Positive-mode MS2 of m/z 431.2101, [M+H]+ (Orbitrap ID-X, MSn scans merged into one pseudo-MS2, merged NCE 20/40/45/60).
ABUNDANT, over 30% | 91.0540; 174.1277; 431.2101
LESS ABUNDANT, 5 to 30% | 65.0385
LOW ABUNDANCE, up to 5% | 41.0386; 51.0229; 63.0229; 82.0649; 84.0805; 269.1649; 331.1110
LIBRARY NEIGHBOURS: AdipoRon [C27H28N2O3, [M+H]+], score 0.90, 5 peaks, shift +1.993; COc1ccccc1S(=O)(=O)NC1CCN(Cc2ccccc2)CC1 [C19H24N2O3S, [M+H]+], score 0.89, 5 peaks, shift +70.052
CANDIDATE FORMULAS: C18H34F3N2O2PS (-0.6 ppm), C22H30N4O3S (-2.4 ppm), C16H36Cl2N6OS (-4.7 ppm); 65 CHNOPSFCl formulas within 5 ppm
FORMULA: C22H30N4O3S
DIAGNOSTIC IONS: 91.0540 = benzyl/tropylium; 84.0805 = tetrahydropyridinium (piperidine type)
GROUPS: lactam; tertiary amine; sulfonamide; benzene ring; piperidine
SMILES: CCN1CCCn2cc(S(=O)(=O)NC3CCN(Cc4ccccc4)CC3)cc2C1=O
NAME: N-(1-BENZYLPIPERIDIN-4-YL)-2-ETHYL-1-OXO-1H,2H,3H,4H,5H-PYRROLO[1,2-A][1,4]DIAZEPINE-8-SULFONAMIDE
